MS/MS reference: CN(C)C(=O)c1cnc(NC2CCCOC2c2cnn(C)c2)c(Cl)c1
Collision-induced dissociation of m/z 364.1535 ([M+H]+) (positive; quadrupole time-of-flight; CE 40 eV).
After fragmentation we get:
mz,intensity
83.0492,2
83.0606,5
95.0608,35
109.0764,7
121.0759,2
135.0921,3
137.0710,17
155.0012,27
157.0157,3
165.1031,100
200.0589,12
206.0466,3
282.0986,2
319.0942,3
CCS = 178.4
